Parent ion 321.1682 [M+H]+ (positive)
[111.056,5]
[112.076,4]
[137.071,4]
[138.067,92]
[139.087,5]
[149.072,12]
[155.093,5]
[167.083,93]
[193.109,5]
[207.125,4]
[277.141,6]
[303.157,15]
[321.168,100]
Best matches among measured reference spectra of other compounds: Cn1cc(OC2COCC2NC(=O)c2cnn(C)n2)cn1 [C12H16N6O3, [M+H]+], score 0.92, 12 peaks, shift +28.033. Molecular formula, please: C14H20N6O3. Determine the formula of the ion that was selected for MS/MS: C14H21N6O3+. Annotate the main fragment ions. 303.157 C14H19N6O2+; 277.141 C12H17N6O2+; 167.083 C8H11N2O2+; 155.093 C6H11N4O+; 149.072 C8H9N2O+; 139.087 C7H11N2O+; 138.067 C6H8N3O+; 111.056 C5H7N2O+. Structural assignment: CCn1nc(C)c(C(=O)NC2COCC2Oc2cnn(C)c2)n1. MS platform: Bruker timsTOF Pro 2. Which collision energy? 20 eV.
